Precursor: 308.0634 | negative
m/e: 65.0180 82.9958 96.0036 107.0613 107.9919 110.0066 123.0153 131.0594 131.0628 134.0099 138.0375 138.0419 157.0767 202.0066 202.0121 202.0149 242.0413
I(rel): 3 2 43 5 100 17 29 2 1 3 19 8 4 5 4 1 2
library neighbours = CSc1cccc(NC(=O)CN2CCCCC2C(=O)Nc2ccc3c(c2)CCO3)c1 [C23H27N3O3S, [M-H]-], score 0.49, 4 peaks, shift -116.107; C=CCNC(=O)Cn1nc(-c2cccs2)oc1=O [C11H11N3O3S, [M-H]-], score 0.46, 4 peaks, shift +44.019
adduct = [M-H]-
formula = C14H16ClN3OS
fragments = 138.0375 C7H8NS-, 123.0153 C6H5NS-, 110.0066 C5H4NS-, 107.9919 C5H2NS-, 96.0036 C5H4S-
smiles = CCN(Cc1ccc(Cl)s1)C(=O)c1cc(C2CC2)[nH]n1
instrument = Bruker timsTOF Pro 2
collision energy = 60 eV
ccs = 175.2
